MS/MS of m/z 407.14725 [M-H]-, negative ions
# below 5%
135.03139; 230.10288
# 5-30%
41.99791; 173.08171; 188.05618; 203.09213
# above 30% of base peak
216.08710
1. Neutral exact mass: 408.1546
2. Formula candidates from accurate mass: C20H20N6O4 (-0.2 ppm), C15H31F2O6PS (-0.4 ppm), C11H22FN10O4P (-0.5 ppm), C11H30FN6O3PS2 (+0.7 ppm), C15H29ClN6OS2 (+3.1 ppm); 83 CHNOPSFCl formulas within 5 ppm
3. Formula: C20H20N6O4
4. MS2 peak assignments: 41.99791 CNO-
5. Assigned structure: COC(=O)c1ccc(NC(=O)Cn2cnc3nc(N4CCCC4)ncc3c2=O)cc1
6. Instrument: Orbitrap ID-X
7. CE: NCE 60
